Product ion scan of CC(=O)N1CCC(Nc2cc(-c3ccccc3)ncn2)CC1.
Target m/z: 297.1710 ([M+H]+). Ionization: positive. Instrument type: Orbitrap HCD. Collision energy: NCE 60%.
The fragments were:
(42.0337 0.07) C2H4N+; (55.0540 0.20) C4H7+; (56.0492 0.27) C3H6N+; (67.0539 0.04) C5H7+; (69.0445 0.10); (72.0441 0.04) C3H6NO+; (82.0648 0.03) C5H8N+; (84.0804 1.00) C5H10N+; (104.0492 0.29); (126.0910 0.04) C7H12NO+; (128.0492 0.04); (145.0759 0.20) C9H9N2+; (146.0599 0.04); (172.0869 0.74) C10H10N3+; (184.0871 0.17) C11H10N3+
